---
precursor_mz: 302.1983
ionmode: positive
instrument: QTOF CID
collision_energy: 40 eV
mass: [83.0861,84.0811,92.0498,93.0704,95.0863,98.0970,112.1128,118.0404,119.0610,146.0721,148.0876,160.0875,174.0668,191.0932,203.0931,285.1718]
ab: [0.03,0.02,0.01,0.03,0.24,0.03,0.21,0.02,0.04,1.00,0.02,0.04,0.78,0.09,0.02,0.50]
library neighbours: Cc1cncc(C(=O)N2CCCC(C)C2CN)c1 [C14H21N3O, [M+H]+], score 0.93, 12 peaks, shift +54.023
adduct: [M+H]+
formula: C16H23N5O
groups: amide, primary amine, pyridine, piperidine, pyrazole
smiles: Cc1cc(C(=O)N2CCCC(C)C2CN)c2cnn(C)c2n1
